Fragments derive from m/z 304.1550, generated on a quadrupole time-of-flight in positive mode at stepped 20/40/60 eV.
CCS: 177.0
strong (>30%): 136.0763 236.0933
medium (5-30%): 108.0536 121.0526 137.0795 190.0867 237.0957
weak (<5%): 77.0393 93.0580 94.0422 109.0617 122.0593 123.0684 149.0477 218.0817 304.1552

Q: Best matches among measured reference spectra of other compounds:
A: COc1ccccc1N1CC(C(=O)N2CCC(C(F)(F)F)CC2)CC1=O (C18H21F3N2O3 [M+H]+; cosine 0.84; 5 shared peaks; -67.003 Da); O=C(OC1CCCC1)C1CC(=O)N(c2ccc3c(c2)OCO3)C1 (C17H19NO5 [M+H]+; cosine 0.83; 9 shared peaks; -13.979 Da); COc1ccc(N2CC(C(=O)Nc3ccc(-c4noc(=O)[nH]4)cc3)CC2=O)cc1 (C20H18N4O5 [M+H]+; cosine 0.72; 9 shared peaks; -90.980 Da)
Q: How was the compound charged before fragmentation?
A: [M+H]+
Q: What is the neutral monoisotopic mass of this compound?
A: 303.1471
Q: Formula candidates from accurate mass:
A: C17H21NO4 (+2.2 ppm), C18H17N5 (-2.2 ppm), C15H26FNS2 (-4.4 ppm), C7H23Cl2N9 (+7.8 ppm); 23 CHNOPSFCl formulas within 10 ppm
Q: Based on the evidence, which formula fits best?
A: C17H21NO4
Q: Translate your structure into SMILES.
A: COc1ccc(N2CC(C(=O)OC(C)C3CC3)CC2=O)cc1
